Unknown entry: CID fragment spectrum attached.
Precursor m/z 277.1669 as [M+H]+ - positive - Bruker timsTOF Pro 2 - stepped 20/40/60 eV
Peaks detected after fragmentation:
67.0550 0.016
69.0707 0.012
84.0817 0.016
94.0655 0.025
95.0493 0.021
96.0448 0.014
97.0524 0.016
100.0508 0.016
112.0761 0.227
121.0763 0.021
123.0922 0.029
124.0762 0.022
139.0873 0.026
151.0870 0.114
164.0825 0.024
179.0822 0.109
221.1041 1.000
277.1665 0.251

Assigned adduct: [M+H]+. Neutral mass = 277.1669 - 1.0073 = 276.1596 Da.
Got 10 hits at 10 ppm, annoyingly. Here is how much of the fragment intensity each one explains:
C14H20N4O2 +3.6 ppm, 100%
C14H28OS2 +5.3 ppm, 60%
C9H21ClN8 +6.7 ppm, 79%
Anyone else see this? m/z 139.0873 fits C7H11N2O+ from C14H20N4O2 but nothing from C9H21ClN8.
Result: C14H20N4O2 explains the most MS/MS signal at +3.6 ppm, RDBE 7.
Formulas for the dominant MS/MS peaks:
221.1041 C10H13N4O2+, loss of butene (C4H8)
151.0870 C8H11N2O+, loss of C6H10N2O
Taken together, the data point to O=c1cc(C(C)C)ncn1Cc1nc(C(C)(C)C)no1 (C14H20N4O2).
